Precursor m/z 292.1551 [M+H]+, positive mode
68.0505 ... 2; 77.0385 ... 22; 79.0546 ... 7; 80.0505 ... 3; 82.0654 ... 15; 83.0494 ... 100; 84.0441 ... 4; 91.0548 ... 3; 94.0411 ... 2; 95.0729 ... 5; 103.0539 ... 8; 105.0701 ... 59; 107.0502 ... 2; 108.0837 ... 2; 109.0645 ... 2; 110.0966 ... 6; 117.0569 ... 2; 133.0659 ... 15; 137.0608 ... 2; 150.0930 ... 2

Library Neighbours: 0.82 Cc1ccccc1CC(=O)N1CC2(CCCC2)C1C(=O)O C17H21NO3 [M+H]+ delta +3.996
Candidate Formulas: C16H21NO4 (+2.6 ppm), C14H18FN5O (-5.9 ppm), C7H20F3N7S (+8.7 ppm), C13H25NO4S (-8.9 ppm); 18 CHNOPSFCl formulas within 10 ppm
Formula: C16H21NO4
Groups: ester; amide; methoxy; benzene ring
Smiles: COC(=O)C(C)(COc1ccccc1)NC(=O)C1CC1C
Name: methyl 2-methyl-2-[(2-methylcyclopropyl)formamido]-3-phenoxypropanoate
Instrument: Bruker timsTOF Pro 2
Collision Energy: 60 eV
Ccs: 170.3
